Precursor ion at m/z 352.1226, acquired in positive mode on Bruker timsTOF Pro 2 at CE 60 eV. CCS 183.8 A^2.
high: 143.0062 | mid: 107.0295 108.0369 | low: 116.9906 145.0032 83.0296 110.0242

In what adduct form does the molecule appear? [M+H]+. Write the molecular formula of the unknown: C17H19ClFN3O2. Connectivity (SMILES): Cc1cc(C(=O)NC2CCCN(Cc3ccc(F)cc3Cl)C2)no1.
